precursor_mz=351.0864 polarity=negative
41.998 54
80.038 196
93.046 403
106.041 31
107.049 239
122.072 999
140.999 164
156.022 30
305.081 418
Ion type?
[M+HCOO]-
What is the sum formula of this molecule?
C14H15ClN4O2
MS2 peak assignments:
305.081 C14H14ClN4O2-, 122.072 C6H8N3-, 93.046 C5H5N2-
Diagnostic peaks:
41.998 = cyanate
Canonical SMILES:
COc1ccc(Cl)cc1NC(=O)N1CCc2nc[nH]c2C1
Identify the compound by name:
N-(5-CHLORO-2-METHOXYPHENYL)-1H,4H,5H,6H,7H-IMIDAZO[4,5-C]PYRIDINE-5-CARBOXAMIDE
Instrument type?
Orbitrap ID-X, MSn scans merged into one pseudo-MS2
Which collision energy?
NCE 15/20/40/60 merged
